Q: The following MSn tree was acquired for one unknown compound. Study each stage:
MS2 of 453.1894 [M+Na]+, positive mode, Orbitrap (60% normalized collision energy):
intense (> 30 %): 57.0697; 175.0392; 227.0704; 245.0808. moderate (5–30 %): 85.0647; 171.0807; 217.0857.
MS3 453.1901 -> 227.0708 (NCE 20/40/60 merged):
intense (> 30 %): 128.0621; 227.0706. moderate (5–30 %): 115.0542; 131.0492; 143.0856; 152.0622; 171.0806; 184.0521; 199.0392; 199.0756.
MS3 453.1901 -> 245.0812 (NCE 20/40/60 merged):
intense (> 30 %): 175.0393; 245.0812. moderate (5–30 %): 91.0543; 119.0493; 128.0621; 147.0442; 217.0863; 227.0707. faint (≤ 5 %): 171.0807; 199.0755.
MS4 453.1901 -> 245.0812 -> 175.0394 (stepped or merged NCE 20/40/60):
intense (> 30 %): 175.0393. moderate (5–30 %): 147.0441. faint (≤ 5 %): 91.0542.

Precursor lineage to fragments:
C24H30NaO7+ -(C10H19NaO4)-> C14H11O3+
C24H30NaO7+ -(C10H17NaO3)-> C14H13O4+ -(C4H6O)-> C10H7O3+
formula: C24H30O7
np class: Shikimates and Phenylpropanoids / Coumarins / Pyranocoumarins
smiles: CC(C)CC(=O)OC1c2c(ccc3ccc(=O)oc23)OC(C)(C)C1OC(=O)CC(C)C
